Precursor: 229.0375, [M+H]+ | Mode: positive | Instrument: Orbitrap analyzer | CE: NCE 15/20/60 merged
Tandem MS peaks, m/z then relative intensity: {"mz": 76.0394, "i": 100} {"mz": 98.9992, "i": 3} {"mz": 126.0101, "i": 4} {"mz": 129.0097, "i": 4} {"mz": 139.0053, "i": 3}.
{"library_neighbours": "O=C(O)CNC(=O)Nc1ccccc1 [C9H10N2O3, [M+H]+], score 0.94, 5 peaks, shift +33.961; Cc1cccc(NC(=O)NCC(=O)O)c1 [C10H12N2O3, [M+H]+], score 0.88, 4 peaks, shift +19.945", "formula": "C9H9ClN2O3", "fragments": "126.0101 C6H5ClN+; 76.0394 C2H6NO2+", "rdbe": "6", "smiles": "c1ccc(NC(=O)NCC(=O)O)cc1Cl"}
